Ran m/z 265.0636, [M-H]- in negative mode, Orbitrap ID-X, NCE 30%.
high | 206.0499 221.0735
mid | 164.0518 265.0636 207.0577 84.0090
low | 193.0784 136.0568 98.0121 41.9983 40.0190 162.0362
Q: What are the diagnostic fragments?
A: 41.9983 = cyanate
Q: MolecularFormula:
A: C12H11FN2O4
Q: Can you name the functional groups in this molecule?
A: carboxylic acid, imide, urea, benzene ring, aryl fluoride
Q: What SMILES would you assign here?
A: CC1(c2ccc(F)cc2)NC(=O)N(CC(=O)O)C1=O
